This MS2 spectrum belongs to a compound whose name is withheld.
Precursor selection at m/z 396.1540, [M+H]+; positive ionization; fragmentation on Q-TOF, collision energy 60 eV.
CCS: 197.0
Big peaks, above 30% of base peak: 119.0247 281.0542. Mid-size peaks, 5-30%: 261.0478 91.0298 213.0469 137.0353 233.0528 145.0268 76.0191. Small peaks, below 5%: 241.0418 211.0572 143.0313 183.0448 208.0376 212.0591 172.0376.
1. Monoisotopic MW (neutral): 395.1457
2. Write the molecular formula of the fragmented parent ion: C19H21F3N3O3+
3. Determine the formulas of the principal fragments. 281.0542 C13H8F3N2O2+; 208.0376 C11H5F3N+; 145.0268 C7H4F3+
4. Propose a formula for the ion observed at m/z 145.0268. C7H4F3+
5. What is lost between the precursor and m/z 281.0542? C6H13NO
6. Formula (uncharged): C19H20F3N3O3
7. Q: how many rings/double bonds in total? 10
8. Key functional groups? alcohol, urea, benzene ring, pyridine, trifluoromethyl
9. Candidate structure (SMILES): CN(CC1CC(O)C1)C(=O)Nc1ccc(Oc2ccc(C(F)(F)F)cc2)nc1
